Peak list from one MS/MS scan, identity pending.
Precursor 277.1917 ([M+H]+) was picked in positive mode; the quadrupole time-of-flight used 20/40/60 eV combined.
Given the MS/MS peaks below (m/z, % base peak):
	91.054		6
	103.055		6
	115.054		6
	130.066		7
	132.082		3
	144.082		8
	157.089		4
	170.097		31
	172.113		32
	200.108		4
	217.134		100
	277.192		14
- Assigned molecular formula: C16H24N2O2
- Predicted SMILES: CC(C)OC(CN1CCC(C(N)=O)C1)c1ccccc1
- Assigned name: 1-[2-phenyl-2-(propan-2-yloxy)ethyl]pyrrolidine-3-carboxamide
